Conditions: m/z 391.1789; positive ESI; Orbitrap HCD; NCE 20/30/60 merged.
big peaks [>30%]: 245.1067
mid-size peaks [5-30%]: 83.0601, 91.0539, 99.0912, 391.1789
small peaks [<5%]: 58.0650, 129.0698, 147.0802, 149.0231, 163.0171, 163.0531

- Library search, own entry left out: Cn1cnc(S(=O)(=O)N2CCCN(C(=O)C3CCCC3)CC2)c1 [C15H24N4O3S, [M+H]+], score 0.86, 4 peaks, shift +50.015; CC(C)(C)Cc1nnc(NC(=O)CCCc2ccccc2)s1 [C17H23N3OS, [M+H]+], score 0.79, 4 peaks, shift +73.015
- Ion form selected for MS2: [M+H]+
- Monoisotopic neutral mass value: 390.1726
- Which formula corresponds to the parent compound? C19H26N4O3S
- Structurally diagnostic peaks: 91.0539 = benzyl/tropylium
- Structural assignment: Cn1cnc(S(=O)(=O)N2CCCN(C(=O)CCCc3ccccc3)CC2)c1
